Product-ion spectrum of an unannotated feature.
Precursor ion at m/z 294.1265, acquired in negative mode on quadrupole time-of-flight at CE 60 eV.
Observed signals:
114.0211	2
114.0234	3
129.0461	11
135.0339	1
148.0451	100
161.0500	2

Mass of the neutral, [M-H]- basis: 294.1265 + 1.0073 = 295.1338 Da
Accurate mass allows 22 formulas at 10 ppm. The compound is C14H18FN3O3 (+1.9 ppm, 7 rings plus double bonds).
Explained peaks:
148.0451 C8H5FN2-, loss of C6H12NO3
129.0461 C8H5N2-, loss of C6H12FNO3
Substructures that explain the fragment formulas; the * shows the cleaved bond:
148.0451 *Cc1nc2c(F)cccc2[nH]1
129.0461 *Cc1nc2c(*)cccc2[nH]1
Confirmed: COCCN(CC(=O)OC)Cc1nc2c(F)cccc2[nH]1 (C14H18FN3O3).
